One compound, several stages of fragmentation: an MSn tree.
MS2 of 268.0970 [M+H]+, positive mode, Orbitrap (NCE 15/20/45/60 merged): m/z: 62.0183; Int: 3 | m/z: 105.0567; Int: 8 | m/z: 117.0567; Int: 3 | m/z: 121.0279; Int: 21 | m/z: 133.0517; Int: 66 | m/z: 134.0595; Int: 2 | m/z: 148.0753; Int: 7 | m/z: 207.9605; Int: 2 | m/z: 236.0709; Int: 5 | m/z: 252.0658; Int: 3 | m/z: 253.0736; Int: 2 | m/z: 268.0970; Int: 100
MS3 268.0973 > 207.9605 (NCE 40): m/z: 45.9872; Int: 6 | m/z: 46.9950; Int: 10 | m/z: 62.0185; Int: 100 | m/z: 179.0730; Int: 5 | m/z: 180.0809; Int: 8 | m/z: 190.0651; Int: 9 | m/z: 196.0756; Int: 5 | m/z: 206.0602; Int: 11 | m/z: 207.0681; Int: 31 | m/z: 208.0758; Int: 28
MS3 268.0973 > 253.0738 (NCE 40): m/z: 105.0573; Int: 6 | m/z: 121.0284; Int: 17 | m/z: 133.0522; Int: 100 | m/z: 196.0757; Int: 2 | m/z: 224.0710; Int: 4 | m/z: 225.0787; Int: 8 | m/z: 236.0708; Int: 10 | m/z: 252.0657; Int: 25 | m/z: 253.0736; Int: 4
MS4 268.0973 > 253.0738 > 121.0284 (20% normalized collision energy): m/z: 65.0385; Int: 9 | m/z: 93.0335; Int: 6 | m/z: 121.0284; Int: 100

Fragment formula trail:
C16H14NO3+ -(CH3)-> C15H11NO3+
1. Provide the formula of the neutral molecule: C16H13NO3
2. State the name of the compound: 2-(2-amino-3-methoxyphenyl)-4H-1-benzopyran-4-one
3. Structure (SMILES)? COc1cccc(-c2cc(=O)c3ccccc3o2)c1N
